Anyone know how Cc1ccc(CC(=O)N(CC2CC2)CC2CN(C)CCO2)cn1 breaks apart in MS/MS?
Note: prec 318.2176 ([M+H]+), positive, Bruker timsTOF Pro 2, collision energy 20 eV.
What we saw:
**big peaks (> 30 %)** 318.2183 185.1653
**mid-size peaks (5–30 %)** 134.0605 188.1074 114.0916 264.1714
**small peaks (≤ 5 %)** 219.1503 131.1181
Collision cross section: 173.8
